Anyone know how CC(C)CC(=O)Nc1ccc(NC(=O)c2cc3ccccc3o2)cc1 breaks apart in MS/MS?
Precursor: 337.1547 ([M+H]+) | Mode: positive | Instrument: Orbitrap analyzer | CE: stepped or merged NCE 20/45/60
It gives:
<pre>
337.154 | 100
107.060 | 44
145.028 | 30
253.097 | 17
57.070 | 16
119.049 | 7
91.054 | 5
135.055 | 3
85.064 | 2
</pre>
